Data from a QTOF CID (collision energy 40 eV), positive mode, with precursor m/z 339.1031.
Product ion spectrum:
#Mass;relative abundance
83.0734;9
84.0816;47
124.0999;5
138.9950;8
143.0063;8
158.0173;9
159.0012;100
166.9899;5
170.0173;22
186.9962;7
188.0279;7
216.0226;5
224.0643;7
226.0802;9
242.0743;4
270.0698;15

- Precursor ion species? [M+H]+
- what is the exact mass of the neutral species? 338.0946
- Possible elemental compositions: C15H16ClFN4O2 (+3.7 ppm), C11H21ClF2O7 (+4.2 ppm), C18H12F2N4O (-6.2 ppm), C11H14F4N6S (+6.3 ppm), C12H16F2N2O7 (+9.7 ppm); 93 CHNOPSFCl formulas within 10 ppm
- Candidate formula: C15H16ClFN4O2
- Major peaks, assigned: 170.0173 C8H6ClFN+, 159.0012 C7H5ClFO+, 84.0816 C5H10N+
- Peaks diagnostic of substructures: 84.0816 = tetrahydropyridinium (piperidine type)
- Compound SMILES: O=C(O)C(c1c(F)cccc1Cl)N1CCCC(n2ccnn2)C1
